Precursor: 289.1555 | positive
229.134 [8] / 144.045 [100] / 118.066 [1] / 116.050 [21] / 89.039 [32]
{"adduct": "[M+H]+", "formula": "C16H20N2O3", "groups": "ester, amide, methoxy, benzene ring, indole", "smiles": "COC(=O)C(CC(C)C)NC(=O)c1cc2ccccc2[nH]1", "instrument": "Bruker timsTOF Pro 2", "collision_energy": "20/40/60 eV combined", "ccs": "170.6"}
